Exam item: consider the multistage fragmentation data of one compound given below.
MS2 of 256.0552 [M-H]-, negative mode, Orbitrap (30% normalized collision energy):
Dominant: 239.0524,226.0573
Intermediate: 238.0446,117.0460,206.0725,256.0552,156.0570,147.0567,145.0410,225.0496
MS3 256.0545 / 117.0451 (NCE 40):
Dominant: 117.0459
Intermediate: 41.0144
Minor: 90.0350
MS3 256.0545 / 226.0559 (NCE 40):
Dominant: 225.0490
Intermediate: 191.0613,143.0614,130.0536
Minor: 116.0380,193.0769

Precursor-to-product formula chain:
C13H10N3OS-, minus C6H5NOS gives C7H5N2-
C13H10N3OS-, minus NO gives C13H10N2S-
Question: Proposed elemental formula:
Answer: C13H11N3OS
Question: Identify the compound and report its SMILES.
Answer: ON=C(Cc1nc2ccccc2[nH]1)c1cccs1
Question: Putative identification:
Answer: (1Z)-2-(1H-benzimidazol-2-yl)-1-thien-2-ylethanone oxime
